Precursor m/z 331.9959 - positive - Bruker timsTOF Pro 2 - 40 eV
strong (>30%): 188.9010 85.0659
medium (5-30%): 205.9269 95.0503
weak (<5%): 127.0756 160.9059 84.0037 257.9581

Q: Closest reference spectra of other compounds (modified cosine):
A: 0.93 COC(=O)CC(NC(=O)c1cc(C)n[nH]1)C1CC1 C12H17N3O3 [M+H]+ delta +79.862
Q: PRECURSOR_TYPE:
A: [M+H]+
Q: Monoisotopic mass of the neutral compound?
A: 330.9878
Q: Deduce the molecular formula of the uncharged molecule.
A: C12H14BrNO3S
Q: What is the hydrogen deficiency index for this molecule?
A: 6
Q: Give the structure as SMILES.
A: COC(=O)CC(NC(=O)c1ccc(Br)s1)C1CC1
